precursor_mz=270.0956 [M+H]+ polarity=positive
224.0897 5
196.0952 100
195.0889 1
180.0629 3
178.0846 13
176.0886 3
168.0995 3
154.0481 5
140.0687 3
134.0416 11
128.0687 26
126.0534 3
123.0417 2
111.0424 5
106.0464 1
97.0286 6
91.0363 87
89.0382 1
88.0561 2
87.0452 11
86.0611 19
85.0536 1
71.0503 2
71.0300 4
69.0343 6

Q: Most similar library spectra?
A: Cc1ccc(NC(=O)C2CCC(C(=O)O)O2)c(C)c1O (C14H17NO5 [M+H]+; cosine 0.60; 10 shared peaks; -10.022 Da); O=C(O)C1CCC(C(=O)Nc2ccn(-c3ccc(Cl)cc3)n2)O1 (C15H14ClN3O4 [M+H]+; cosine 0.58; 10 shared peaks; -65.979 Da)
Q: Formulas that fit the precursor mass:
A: C13H16FNO2S (-0.9 ppm), C10H14F3NO4 (+3.1 ppm), C13H13F2NO3 (+7.3 ppm); 20 CHNOPSFCl formulas within 10 ppm
Q: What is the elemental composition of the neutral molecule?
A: C10H14F3NO4
Q: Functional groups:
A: carboxylic acid, amide, trifluoromethyl
Q: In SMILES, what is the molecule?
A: O=C(O)C1CCC(C(=O)NCCCC(F)(F)F)O1
Q: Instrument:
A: Bruker timsTOF Pro 2
Q: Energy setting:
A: 40 eV
Q: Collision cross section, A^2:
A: 151.6
